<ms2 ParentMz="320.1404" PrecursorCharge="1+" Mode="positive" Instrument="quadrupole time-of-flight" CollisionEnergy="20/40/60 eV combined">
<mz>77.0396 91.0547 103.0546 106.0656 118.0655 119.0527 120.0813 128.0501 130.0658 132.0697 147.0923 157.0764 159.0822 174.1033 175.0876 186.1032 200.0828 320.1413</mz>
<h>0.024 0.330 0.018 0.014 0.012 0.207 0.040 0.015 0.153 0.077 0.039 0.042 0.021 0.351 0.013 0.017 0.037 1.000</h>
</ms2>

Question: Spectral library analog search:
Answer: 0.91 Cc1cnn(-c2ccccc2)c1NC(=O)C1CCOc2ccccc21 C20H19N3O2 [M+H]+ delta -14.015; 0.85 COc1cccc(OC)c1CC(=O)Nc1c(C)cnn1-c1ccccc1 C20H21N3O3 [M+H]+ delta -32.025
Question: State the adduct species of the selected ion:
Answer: [M+H]+
Question: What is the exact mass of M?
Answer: 319.1321
Question: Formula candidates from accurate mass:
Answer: C12H17N9S (+1.1 ppm), C10H19FN7O2P (+2.9 ppm), C19H17N3O2 (+3.3 ppm), C10H24Cl2FN5O (-3.4 ppm), C15H23ClFNO3 (-6.0 ppm); 43 CHNOPSFCl formulas within 10 ppm
Question: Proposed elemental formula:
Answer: C19H17N3O2
Question: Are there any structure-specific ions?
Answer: 91.0547 = benzyl/tropylium; 77.0396 = phenyl
Question: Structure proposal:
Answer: Cc1cnn(-c2ccccc2)c1NC(=O)C1COc2ccccc21
Question: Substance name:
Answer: N-(4-methyl-1-phenyl-1H-pyrazol-5-yl)-2,3-dihydro-1-benzofuran-3-carboxamide
